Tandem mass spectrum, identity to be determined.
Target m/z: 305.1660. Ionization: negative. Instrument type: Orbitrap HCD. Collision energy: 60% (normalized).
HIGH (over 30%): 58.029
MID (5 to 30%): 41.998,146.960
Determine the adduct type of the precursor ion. [M-H]-. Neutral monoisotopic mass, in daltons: 306.1732. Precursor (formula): C20H21N2O-. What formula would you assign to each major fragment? 58.029 C2H4NO-; 41.998 CNO-. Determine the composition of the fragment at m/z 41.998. CNO-. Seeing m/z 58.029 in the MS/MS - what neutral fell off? C18H17N. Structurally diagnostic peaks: 41.998 = cyanate. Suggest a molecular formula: C20H22N2O. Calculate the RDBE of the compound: 11. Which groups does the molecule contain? amide, benzene ring, indole. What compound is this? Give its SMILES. Cc1cc2cc(CNC(=O)CCCc3ccccc3)ccc2[nH]1.
